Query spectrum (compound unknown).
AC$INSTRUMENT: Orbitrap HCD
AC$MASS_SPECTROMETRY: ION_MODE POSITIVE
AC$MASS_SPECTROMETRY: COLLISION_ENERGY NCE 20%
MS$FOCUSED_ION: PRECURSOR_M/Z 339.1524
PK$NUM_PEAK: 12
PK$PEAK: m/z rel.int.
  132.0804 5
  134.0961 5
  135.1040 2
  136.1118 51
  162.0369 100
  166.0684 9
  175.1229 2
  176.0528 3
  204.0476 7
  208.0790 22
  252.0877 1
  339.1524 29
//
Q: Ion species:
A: [M+H]+
Q: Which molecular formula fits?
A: C20H22N2OS
Q: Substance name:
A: N-mesityl-2-((1-methyl-1H-indol-3-yl)thio)acetamide
Q: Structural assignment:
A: Cc1cc(C)c(NC(=O)CSc2cn(C)c3ccccc23)c(C)c1
